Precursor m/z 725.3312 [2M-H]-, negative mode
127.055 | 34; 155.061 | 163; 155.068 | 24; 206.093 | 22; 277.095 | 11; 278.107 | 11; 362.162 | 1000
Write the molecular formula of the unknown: C20H21N5O2
Assigned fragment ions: 362.162 C20H20N5O2-, 155.061 C10H7N2-
Resolved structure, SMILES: n1cc(NC(=O)c2cnnc(-c3ccccc3)c2)c(C)n1C1CCOCC1
Instrument: Bruker timsTOF Pro 2
Collision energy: 20/40/60 eV combined
CCS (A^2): 276.2
